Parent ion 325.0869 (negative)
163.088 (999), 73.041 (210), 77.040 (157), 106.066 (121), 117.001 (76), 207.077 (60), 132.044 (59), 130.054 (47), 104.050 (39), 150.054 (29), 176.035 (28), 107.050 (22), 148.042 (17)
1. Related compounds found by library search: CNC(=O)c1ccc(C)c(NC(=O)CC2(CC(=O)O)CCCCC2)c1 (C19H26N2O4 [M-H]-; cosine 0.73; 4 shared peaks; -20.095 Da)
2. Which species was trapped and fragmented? [M-H]-
3. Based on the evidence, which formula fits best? C14H18N2O5S
4. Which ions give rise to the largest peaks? 163.088 C9H11N2O-, 117.001 C4H5O2S-, 106.066 C7H8N-, 77.040 C6H5-, 73.041 C2H5N2O-
5. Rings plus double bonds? 7
6. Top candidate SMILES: CN(C(=O)NCc1cccc(C(=O)O)c1)C1CCS(=O)(=O)C1
7. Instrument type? Bruker timsTOF Pro 2
8. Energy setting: 40 eV
9. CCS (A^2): 177.0
